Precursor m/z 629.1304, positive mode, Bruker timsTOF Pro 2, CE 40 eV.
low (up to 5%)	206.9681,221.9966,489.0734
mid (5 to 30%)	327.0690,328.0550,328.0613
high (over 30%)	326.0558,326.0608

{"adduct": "[2M+Na]+", "formula": "C13H18ClNO3S", "name": "4-chloro-N-cyclohexyl-3-methoxybenzene-1-sulfonamide", "smiles": "COc1cc(S(=O)(=O)NC2CCCCC2)ccc1Cl"}
